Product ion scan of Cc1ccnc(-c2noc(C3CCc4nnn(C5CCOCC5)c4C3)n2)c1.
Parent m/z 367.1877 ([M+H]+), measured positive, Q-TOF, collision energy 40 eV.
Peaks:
│ m/e │ Relative │ label │
│ 134.072 │ 100 │ C7H8N3+ │
│ 94.065 │ 56 │ C6H8N+ │
│ 119.061 │ 33 │ C7H7N2+ │
│ 92.050 │ 23 │ C6H6N+ │
│ 295.130 │ 18 │ C15H15N6O+ │
│ 122.060 │ 18 │  │
│ 255.125 │ 14 │  │
│ 178.123 │ 10 │  │
│ 67.055 │ 9 │ C5H7+ │
│ 106.066 │ 7 │  │
│ 109.076 │ 7 │  │
│ 77.038 │ 7 │ C6H5+ │
│ 210.102 │ 6 │  │
│ 85.065 │ 5 │ C5H9O+ │
│ 162.067 │ 5 │ C8H8N3O+ │
│ 212.118 │ 4 │  │
CCS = 188.7
